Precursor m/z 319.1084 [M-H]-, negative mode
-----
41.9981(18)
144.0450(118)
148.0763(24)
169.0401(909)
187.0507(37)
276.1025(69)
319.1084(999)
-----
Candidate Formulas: C19H16N2O3 (-1.3 ppm), C10H18FN6O3P (-1.6 ppm), C10H22ClFN2O6 (+2.0 ppm), C12H22ClN4O2P (-3.8 ppm), C14H19F3N2OS (-4.2 ppm); 29 CHNOPSFCl formulas within 5 ppm
Formula: C19H16N2O3
Precursor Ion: C19H15N2O3-
Smiles: CC1Oc2ccccc2C1NC(=O)c1c[nH]c(=O)c2ccccc12
Instrument: Orbitrap ID-X
Collision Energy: NCE 20%
